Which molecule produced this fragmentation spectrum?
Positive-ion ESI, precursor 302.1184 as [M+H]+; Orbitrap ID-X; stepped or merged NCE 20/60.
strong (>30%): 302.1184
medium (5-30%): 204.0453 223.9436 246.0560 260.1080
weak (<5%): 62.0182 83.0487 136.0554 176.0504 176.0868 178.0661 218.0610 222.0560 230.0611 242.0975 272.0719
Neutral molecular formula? C17H16FNO3. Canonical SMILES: CC1(C)CC(=O)c2c(O)cc(=O)n(-c3ccc(F)cc3)c2C1. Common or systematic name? 1-(4-fluorophenyl)-4-hydroxy-7,7-dimethyl-7,8-dihydro-2,5(1H,6H)-quinolinedione.
